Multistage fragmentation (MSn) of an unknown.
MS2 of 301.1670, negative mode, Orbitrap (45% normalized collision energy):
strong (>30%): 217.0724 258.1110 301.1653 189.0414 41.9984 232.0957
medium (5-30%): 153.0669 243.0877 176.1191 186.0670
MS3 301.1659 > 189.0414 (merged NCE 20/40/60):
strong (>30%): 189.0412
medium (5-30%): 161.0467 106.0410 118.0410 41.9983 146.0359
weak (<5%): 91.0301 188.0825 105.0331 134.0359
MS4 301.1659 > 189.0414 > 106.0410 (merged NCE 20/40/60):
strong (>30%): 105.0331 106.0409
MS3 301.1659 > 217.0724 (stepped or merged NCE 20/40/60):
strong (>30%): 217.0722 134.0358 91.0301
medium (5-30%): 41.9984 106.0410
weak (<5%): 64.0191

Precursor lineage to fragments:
C16H21N4O2- -(C8H16)-> C8H5N4O2- -(C3HNO2)-> C5H4N3-
C16H21N4O2- -(C6H12)-> C10H9N4O2-
{"adduct": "[M-H]-", "formula": "C16H22N4O2", "class": "Carboxylic acids and derivatives / Amino acids, peptides, and analogues", "smiles": "C=CC(C)(C)c1[nH]cnc1C=C1NC(=O)C(C(C)C)NC1=O", "name": "Aurantiamine"}
